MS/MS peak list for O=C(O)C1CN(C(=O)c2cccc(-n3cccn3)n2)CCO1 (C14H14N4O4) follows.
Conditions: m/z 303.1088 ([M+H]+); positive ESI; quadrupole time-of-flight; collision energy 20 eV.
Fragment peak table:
mass|Relative
257.104|1000
303.109|686
172.051|192
144.057|151
190.062|61
162.067|22
Ion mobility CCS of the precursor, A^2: 161.3
